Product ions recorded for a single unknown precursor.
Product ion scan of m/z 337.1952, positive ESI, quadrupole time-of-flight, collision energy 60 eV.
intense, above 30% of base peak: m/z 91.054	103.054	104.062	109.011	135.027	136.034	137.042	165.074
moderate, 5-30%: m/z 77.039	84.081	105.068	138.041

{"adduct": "[M+H]+", "formula": "C18H28N2O2S", "smiles": "CCOC1CCN(C(=O)NC(C)c2ccc(SCC)cc2)CC1"}
